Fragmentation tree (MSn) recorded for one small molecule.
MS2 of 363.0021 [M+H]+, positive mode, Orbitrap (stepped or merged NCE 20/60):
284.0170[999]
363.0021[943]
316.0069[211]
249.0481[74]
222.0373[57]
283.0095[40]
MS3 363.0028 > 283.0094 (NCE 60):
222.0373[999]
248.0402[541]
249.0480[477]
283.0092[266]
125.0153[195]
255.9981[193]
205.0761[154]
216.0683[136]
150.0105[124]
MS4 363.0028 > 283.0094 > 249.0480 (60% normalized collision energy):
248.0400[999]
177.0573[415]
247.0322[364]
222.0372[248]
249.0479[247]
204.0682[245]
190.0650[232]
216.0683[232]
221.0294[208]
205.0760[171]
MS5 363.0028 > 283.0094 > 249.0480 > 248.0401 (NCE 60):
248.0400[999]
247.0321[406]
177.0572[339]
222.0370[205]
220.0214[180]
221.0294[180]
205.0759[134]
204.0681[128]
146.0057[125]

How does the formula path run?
C16H12ClN2O2S2+ -(CH4O2S)-> C15H8ClN2S+
FORMULA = C16H11ClN2O2S2
SMILES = CS(=O)(=O)c1ccc2c(c1)sc1nc(-c3ccc(Cl)cc3)cn12
NAME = 2-(4-chlorophenyl)imidazo[2,1-b][1,3]benzothiazol-7-yl methyl sulfone
